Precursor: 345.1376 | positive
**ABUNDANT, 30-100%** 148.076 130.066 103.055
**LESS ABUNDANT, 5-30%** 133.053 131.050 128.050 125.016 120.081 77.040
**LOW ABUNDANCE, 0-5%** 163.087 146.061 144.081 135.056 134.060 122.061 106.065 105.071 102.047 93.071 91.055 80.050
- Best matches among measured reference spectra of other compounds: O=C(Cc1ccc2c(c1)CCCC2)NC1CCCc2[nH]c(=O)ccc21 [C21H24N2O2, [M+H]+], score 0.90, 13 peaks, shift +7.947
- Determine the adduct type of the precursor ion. [M+H]+
- Monoisotopic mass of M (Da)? 344.1292
- Candidate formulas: C14H24ClF3N2S (+0.7 ppm), C18H26Cl2O2 (-1.9 ppm), C19H21ClN2O2 (+3.4 ppm), C11H26Cl2N6S (-3.9 ppm), C14H27ClFO4P (-4.7 ppm); 72 CHNOPSFCl formulas within 10 ppm
- Predicted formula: C19H21ClN2O2
- Parent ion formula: C19H22ClN2O2+
- Peak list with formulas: 148.076 C9H10NO+; 131.050 C9H7O+; 130.066 C9H8N+; 125.016 C7H6Cl+; 103.055 C8H7+
- Notable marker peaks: 125.016 = chlorobenzyl, 77.040 = phenyl
- Translate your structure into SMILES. CC(C)(C(=O)NC1CCCc2[nH]c(=O)ccc21)c1ccccc1Cl
- Which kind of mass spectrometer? Bruker timsTOF Pro 2
- Which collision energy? 60 eV
- Collision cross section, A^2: 181.3
